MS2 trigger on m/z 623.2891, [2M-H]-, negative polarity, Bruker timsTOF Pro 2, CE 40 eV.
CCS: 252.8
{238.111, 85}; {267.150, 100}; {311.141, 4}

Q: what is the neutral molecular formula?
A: C18H20N2O3
Q: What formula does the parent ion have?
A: C36H39N4O6-
Q: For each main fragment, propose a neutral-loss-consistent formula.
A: 311.141 C18H19N2O3-, 267.150 C17H19N2O-
Q: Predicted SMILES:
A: CCOc1ccc2c(c1)CN(C(C(=O)O)c1cccnc1)CC2
